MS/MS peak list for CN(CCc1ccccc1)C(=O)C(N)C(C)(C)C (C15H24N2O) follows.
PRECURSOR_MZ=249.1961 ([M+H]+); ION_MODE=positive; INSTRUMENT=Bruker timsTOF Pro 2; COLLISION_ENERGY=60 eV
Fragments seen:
69.070 [13] [C5H9+] 70.066 [16] [C4H8N+] 71.073 [14] [C4H9N+] 77.039 [55] [C6H5+] 79.055 [46] [C6H7+] 86.097 [24] [C5H12N+] 103.055 [41] [C8H7+] 105.070 [100] [C8H9+]
Ion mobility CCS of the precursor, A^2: 155.4
